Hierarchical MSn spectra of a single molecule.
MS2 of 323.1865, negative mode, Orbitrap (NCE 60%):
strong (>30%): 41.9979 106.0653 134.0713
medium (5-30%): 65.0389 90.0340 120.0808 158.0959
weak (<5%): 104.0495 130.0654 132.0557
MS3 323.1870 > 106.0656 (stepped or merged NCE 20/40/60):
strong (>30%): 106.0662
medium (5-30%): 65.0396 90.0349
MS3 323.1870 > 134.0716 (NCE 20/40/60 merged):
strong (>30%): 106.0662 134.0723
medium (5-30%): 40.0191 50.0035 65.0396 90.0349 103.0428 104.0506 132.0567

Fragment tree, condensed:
C19H23N4O- -(C12H15N3O)-> C7H8N-
C19H23N4O- -(C12H15NO)-> C7H8N3-
{"adduct": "[M-H]-", "formula": "C19H24N4O", "smiles": "CCC(Nc1ccc(C)cc1C)C(=O)NN=Cc1cccc(C)n1"}
